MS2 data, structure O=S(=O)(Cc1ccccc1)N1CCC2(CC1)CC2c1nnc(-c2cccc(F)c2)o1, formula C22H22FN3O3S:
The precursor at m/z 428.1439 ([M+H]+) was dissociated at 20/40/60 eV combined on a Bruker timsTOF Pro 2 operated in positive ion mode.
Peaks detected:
Dominant, above 30% of base peak: 91.0547, 364.1830. Intermediate, 5-30%: 302.0766, 428.1446. Minor, below 5%: 245.1094, 320.0872.
